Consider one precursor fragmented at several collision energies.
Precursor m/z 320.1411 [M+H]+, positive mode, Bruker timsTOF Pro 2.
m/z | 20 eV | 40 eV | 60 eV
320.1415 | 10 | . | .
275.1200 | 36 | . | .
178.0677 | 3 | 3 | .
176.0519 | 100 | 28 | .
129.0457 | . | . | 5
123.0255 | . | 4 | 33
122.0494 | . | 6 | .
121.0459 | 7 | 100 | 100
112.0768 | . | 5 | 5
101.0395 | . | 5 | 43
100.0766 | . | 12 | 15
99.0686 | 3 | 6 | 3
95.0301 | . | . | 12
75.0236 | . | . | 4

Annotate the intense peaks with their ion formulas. 275.1200 C15H16FN2O2+; 176.0519 C10H7FNO+; 100.0766 C5H10NO+; 95.0301 C6H4F+
Molecular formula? C16H18FN3O3
What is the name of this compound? (2R,3S)-4-{[5-(4-fluorophenyl)-1,3-oxazol-2-yl]methyl}-2-methylmorpholine-3-carboxamide
Please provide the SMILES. CC1OCCN(Cc2ncc(-c3ccc(F)cc3)o2)C1C(N)=O
